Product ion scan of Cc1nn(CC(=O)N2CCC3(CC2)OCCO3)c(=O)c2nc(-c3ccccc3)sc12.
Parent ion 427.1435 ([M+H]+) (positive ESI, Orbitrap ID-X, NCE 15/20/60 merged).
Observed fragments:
strong (>30%): 284.0491
medium (5-30%): 144.1015 256.0536
weak (<5%): 83.0487 228.0351 229.0423 242.1039 427.1392
